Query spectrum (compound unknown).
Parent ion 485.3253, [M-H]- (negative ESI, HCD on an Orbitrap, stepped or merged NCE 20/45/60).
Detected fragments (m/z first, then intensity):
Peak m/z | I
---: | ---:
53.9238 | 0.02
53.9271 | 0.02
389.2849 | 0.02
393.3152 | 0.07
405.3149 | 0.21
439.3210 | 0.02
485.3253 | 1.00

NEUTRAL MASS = 486.3345
PRECURSOR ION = C30H45O5-
FRAGMENTS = 405.3149 C29H41O-, 393.3152 C28H41O-
FORMULA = C30H46O5
RDBE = 8
CLASS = Lipids and lipid-like molecules > Prenol lipids > Triterpenoids
NP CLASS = Terpenoids / Triterpenoids / Oleanane triterpenoids
GROUPS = carboxylic acid; aldehyde; alcohol
SMILES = CC1(C)CCC2(C(=O)O)C(O)CC3(C)C(=CCC4C5(C)CCC(O)C(C)(C=O)C5CCC43C)C2C1
NAME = Quillaic acid
